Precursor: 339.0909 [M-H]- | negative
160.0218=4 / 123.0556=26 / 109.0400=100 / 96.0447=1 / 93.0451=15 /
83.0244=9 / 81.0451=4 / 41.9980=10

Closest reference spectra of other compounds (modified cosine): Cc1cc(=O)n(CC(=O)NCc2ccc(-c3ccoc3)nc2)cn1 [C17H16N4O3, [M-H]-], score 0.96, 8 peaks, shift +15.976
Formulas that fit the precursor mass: C11H18ClF5N2O2 (+1.4 ppm), C17H16N4O2S (-3.6 ppm), C17H21FO2S2 (+4.3 ppm), C10H21F4N2O2PS (-4.6 ppm); 44 CHNOPSFCl formulas within 5 ppm
Formula: C17H16N4O2S
Determine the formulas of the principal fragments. 160.0218 C9H6NS-; 123.0556 C6H7N2O-; 109.0400 C5H5N2O-; 93.0451 C5H5N2-; 81.0451 C4H5N2-; 41.9980 CNO-
Functional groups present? amide, pyridine, thiophene, pyrimidine
Predicted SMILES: Cc1cc(=O)n(CC(=O)NCc2cccnc2-c2cccs2)cn1
MS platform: Orbitrap ID-X
Energy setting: NCE 60
